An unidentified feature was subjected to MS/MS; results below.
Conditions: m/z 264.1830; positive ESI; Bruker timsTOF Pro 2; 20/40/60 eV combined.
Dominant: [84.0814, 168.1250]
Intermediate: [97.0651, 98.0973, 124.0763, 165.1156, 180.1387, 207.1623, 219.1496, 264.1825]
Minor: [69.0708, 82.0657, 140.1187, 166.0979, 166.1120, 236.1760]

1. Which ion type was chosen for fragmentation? [M+H]+
2. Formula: C13H21N5O
3. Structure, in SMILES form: CC(C(=O)N1CCCCC1Cc1nn[nH]n1)C1CC1
